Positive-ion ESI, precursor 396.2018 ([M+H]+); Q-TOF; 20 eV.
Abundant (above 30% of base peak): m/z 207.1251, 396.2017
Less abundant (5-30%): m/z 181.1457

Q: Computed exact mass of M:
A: 395.1933
Q: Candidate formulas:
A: C14H30FN7OS2 (+2.0 ppm), C19H24F3N5O (+3.1 ppm), C15H31FN5O2PS (+6.4 ppm); 65 CHNOPSFCl formulas within 10 ppm
Q: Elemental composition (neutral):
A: C19H24F3N5O
Q: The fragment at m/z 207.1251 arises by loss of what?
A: C9H10F3N
Q: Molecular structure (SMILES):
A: CC(NC(=O)NCCc1nnc2n1CCCCC2)c1ccc(C(F)(F)F)cc1
Q: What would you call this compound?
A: 3-(2-{5H,6H,7H,8H,9H-[1,2,4]triazolo[4,3-a]azepin-3-yl}ethyl)-1-[(1R)-1-[4-(trifluoromethyl)phenyl]ethyl]urea
